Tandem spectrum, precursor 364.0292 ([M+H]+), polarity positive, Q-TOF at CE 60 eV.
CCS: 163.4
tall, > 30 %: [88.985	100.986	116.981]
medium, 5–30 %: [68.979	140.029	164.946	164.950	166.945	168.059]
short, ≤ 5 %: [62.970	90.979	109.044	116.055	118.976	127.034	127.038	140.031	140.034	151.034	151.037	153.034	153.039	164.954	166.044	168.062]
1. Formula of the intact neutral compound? C14H12F3NO3S2
2. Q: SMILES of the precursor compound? O=S(=O)(c1sccc1F)N1CCOCC1c1cc(F)cc(F)c1
